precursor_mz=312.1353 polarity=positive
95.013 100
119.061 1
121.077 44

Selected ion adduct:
[M+H]+
Chemical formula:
C17H17N3O3
Q: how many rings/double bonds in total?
11
Structure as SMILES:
O=C(C1CCCN1C(=O)c1ccco1)N1CCc2cnccc21
Which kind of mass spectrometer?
Bruker timsTOF Pro 2
Which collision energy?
60 eV
